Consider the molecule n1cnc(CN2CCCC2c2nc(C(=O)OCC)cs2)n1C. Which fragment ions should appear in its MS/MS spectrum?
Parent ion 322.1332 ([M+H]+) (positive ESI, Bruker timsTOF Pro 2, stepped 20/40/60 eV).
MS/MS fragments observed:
82.066(410) [C5H8N+]
96.056(196) [C4H6N3+]
165.114(1000) [C8H13N4+]
182.028(21) [C8H8NO2S+]
239.085(39) [C11H15N2O2S+]
322.134(132) [C14H20N5O2S+]
CCS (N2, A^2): 171.3
